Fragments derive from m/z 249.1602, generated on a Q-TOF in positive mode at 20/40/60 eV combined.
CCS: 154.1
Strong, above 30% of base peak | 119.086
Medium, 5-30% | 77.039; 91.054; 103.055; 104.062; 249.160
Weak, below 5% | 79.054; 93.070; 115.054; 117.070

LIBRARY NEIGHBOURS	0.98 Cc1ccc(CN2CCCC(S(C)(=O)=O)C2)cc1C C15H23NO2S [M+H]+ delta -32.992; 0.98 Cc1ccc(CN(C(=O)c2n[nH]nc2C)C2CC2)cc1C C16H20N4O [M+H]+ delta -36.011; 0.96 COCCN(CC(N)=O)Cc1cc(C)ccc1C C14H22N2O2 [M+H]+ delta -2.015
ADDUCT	[M+H]+
NEUTRAL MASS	248.1525
FORMULA	C14H20N2O2
PRECURSOR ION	C14H21N2O2+
FRAGMENTS	119.086 C9H11+, 104.062 C8H8+, 103.055 C8H7+, 91.054 C7H7+, 77.039 C6H5+
DIAGNOSTIC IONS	91.054 = benzyl/tropylium, 77.039 = phenyl
SMILES	C(N)(=O)C1CN(Cc2c(C)cccc2C)CCO1
NAME	4-[(2,6-dimethylphenyl)methyl]morpholine-2-carboxamide
